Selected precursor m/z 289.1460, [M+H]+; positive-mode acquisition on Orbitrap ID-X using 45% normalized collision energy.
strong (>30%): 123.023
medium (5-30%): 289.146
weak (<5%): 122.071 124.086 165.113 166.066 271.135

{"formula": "C15H17FN4O", "smiles": "Cn1ccnc1N1CCN(C(=O)c2ccc(F)cc2)CC1"}
